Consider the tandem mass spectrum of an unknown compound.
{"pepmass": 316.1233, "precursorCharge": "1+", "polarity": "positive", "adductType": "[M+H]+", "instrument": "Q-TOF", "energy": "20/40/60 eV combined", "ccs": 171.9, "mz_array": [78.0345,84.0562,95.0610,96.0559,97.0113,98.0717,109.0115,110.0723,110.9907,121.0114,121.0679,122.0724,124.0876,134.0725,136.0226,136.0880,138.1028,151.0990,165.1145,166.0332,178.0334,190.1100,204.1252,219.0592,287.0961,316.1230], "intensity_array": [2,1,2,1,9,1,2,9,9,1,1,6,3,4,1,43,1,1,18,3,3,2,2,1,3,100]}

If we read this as [M+H]+, the neutral should be 316.1233 - 1.0073 = 315.1160 Da.
The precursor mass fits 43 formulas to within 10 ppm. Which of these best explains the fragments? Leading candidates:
C12H18FN5O2S -1.6 ppm, 100%
C15H17N5OS +2.0 ppm, 100%
C13H22N3O2PS -3.2 ppm, 100%
C9H19F2N5O3S -5.2 ppm, 100%
C10H23FN3O3PS -6.8 ppm, 100%
Coverage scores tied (C15H17N5OS, C12H18FN5O2S); formula set to C15H17N5OS (+2.0 ppm, RDBE 10).
Fragment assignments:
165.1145 C8H13N4+, loss of C7H5NOS
136.0880 C7H10N3+, loss of C8H8N2OS
134.0725 C7H8N3+, loss of C8H10N2OS
122.0724 C6H8N3+, loss of C9H10N2OS
110.0723 C5H8N3+, loss of C10H10N2OS
Hence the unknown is Cc1nc2n(n1)CC(NCc1cc(-c3cccs3)on1)CC2, corresponding to C15H17N5OS.
